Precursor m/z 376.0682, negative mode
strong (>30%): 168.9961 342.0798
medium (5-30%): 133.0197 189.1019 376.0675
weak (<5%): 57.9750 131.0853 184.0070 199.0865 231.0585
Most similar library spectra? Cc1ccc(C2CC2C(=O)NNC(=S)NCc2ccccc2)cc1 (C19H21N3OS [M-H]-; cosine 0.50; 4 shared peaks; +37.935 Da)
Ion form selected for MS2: [M-H]-
Write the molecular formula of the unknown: C18H17ClFN3OS
Q: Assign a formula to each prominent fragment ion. 189.1019 C11H13N2O-; 57.9750 CNS-
Class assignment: Halobenzenes
Structural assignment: Cc1ccc(C2CC2C(=O)NNC(=S)Nc2ccc(F)c(Cl)c2)cc1
Which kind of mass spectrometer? Orbitrap ID-X
Collision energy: stepped or merged NCE 15/20/30/60
